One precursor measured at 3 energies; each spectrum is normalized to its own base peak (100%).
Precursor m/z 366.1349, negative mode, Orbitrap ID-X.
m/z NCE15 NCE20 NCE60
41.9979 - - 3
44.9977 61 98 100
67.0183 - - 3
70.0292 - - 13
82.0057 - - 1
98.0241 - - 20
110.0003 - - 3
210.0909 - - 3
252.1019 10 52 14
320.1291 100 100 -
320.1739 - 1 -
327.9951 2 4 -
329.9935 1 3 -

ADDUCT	[M+HCOO]-
FRAGMENTS	320.1291 C20H18NO3-; 252.1019 C16H14NO2-; 98.0241 C4H4NO2-; 70.0292 C3H4NO-
FORMULA	C20H19NO3
SMILES	o1cccc1C(C)(O)CNC(=O)c1ccc(-c2ccccc2)cc1
